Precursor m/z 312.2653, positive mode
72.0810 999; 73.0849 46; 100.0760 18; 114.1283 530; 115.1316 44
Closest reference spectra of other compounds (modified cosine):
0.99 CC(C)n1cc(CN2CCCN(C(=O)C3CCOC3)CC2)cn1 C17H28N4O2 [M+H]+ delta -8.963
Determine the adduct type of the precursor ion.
[M+H]+
Monoisotopic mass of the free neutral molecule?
311.2573
Which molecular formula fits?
C17H33N3O2
Fragment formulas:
114.1283 C7H16N+; 72.0810 C4H10N+
DBE:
3
Substructures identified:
amide, secondary amine, pyrrolidine
Structure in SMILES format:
CNC(CC(C)(C)C)C(=O)NC(C(=O)N1CCCC1)C(C)C
Instrument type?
Bruker timsTOF Pro 2
Collision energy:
60 eV
Collision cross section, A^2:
183.1
